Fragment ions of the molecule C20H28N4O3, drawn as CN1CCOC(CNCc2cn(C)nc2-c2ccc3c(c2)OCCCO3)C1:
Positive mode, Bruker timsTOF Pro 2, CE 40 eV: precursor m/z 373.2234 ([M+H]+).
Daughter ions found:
Dominant:
243.113 [C14H15N2O2+]
Intermediate:
202.080
Minor:
185.072 [C11H9N2O+], 215.083 [C12H11N2O2+]
